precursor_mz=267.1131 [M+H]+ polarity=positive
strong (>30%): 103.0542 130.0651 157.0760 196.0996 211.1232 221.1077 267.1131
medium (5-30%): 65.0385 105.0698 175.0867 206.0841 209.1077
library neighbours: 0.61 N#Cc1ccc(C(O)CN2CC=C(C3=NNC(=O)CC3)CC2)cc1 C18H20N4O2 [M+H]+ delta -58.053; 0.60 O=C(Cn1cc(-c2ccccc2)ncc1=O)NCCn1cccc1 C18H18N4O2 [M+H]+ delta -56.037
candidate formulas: C16H14N2O2 (+1.1 ppm), C8H15F5N2O2 (+1.7 ppm), C13H18ClF3 (+3.4 ppm), C11H15ClN6 (+4.3 ppm); 11 CHNOPSFCl formulas within 5 ppm
formula: C16H14N2O2
precursor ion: C16H15N2O2+
fragments: 221.1077 C15H13N2+, 209.1077 C14H13N2+, 206.0841 C14H10N2+, 157.0760 C10H9N2+, 65.0385 C5H5+
smiles: c1nc2cc(C)c(C)cc2nc1-c1ccc(O)c(O)c1
name: Tyrphostin AG1433
instrument: Orbitrap ID-X
collision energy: NCE 60
